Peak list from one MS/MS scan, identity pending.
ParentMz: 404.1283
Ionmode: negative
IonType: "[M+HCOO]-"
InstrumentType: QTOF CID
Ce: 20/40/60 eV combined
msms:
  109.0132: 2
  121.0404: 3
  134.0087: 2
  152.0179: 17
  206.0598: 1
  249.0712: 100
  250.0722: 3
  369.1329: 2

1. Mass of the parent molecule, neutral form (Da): 359.1304
2. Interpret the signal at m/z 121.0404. C6H5N2O-
3. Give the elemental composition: C18H21N3O3S
4. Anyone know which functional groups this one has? amide; thioether; benzene ring; pyrrolidine
5. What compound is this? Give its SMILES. Cc1noc(C)c1CSc1ccccc1C(=O)N1CCC(C(N)=O)C1
